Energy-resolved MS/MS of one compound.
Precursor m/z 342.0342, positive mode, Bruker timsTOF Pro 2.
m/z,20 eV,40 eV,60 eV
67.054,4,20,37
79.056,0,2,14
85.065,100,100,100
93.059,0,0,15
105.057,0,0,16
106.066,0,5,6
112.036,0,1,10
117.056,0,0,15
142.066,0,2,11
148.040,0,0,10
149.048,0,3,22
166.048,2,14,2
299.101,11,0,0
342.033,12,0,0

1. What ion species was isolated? [M+H]+
2. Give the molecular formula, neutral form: C14H16BrNO4
3. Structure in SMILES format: Cc1c(NC(=O)C2CCCCO2)cc(Br)cc1C(=O)O
